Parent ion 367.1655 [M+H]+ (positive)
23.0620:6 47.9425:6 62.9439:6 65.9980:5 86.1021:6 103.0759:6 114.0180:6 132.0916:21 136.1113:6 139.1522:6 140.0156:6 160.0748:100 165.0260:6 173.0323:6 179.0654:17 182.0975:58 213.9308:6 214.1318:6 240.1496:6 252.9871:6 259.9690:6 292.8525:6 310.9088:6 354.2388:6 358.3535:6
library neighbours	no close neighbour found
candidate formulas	C11H26ClF3N6S (+0.5 ppm), C21H22N2O4 (+0.7 ppm), C11H20F2N8O4 (+1.8 ppm); 81 CHNOPSFCl formulas within 10 ppm
formula	C21H22N2O4
fragments	160.0748 C10H10NO+, 140.0156 C9H2NO+, 114.0180 C4H4NO3+
smiles	COC(=O)C(Cc1ccccc1)NC(=O)c1cccc(N2CCCC2=O)c1
name	methyl 2-{[3-(2-oxopyrrolidin-1-yl)phenyl]formamido}-3-phenylpropanoate
instrument	Bruker timsTOF Pro 2
collision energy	20/40/60 eV combined
ccs	193.7
